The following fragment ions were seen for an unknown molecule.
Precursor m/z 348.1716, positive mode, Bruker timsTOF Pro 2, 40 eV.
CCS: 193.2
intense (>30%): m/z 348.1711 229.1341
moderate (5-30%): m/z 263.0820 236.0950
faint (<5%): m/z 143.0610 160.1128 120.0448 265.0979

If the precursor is [M+H]+, then M = 348.1716 - 1.0073 = 347.1643 Da.
51 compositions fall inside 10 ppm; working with C21H21N3O2 (+2.7 ppm; RDBE 13).
MS2 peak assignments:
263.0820 C16H11N2O2+, loss of C5H11N
236.0950 C15H12N2O+, loss of C6H10NO
160.1128 C11H14N+, loss of C10H8N2O2
143.0610 C9H7N2+, loss of C12H15NO2
120.0448 C7H6NO+, loss of C14H16N2O
Best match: Cc1nc2ccccc2c(=O)n1-c1ccc(C(=O)N2CCCC2C)cc1 [C21H21N3O2]
